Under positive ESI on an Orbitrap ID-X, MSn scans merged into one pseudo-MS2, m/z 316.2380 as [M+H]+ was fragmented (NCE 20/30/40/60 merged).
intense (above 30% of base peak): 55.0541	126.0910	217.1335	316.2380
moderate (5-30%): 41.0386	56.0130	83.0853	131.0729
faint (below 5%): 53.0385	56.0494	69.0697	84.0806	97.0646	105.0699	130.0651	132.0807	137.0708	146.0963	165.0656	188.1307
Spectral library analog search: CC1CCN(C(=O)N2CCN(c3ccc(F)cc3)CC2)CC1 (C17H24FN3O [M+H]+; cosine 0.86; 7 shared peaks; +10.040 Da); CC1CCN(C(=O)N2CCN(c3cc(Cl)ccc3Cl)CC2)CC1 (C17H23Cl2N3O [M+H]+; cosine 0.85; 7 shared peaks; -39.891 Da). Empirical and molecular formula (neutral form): C19H29N3O. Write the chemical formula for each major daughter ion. 217.1335 C13H17N2O+; 126.0910 C7H12NO+; 55.0541 C4H7+. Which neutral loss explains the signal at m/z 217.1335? C6H13N. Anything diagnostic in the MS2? 84.0806 = tetrahydropyridinium (piperidine type). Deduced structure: Cc1cccc(N2CCN(C(=O)N3CCC(C)CC3)CC2)c1C.
